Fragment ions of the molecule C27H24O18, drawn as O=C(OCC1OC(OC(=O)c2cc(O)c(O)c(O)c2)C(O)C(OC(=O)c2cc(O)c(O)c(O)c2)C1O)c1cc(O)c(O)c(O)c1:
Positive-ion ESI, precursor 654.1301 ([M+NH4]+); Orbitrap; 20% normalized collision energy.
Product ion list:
97.0285	61	C5H5O2+
127.0391	141	C6H7O3+
153.0184	898	C7H5O4+
171.0291	999	C7H7O5+
279.0502	35	C13H11O7+
297.0609	537	C13H13O8+
467.0811	73	C20H19O13+
